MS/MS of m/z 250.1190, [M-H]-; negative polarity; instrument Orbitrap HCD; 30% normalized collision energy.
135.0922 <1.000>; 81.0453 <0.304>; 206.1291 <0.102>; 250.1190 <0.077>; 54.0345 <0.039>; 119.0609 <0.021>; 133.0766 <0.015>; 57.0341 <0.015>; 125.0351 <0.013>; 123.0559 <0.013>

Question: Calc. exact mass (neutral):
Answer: 251.1270
Question: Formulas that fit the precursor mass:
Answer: C7H18ClN7O (+0.6 ppm), C10H19F2N3S (-2.0 ppm), C12H17N3O3 (-2.8 ppm), C12H20ClF2N (+4.2 ppm)
Question: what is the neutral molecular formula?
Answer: C12H17N3O3
Question: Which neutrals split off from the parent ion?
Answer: CO2 (carbon dioxide) to 206.1291
Question: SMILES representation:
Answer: CCN1C(=O)CCC(C(=O)O)C1c1ccnn1C
